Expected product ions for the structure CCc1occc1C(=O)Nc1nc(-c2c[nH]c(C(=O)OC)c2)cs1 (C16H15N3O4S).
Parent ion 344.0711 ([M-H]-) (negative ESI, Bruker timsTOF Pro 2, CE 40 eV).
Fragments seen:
```
135.0024|5;
157.0278|7;
162.0132|11;
162.9968|16;
163.0512|29;
187.9924|4;
188.9989|7;
190.0076|100;
195.0230|20;
215.9870|9;
222.0338|5;
269.0256|3;
285.0340|7;
312.0444|19
```
